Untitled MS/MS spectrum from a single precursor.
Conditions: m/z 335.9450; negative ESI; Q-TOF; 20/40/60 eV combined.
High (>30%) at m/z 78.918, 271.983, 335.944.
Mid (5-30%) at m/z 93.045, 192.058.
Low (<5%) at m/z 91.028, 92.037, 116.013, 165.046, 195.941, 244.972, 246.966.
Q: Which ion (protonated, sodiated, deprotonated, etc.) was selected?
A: [M-H]-
Q: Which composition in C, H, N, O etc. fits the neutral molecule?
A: C12H8BrN3O2S
Q: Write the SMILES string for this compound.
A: N#Cc1ccc(S(=O)(=O)Nc2cccnc2)cc1Br
Q: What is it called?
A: 3-bromo-4-cyano-N-(pyridin-3-yl)benzene-1-sulfonamide
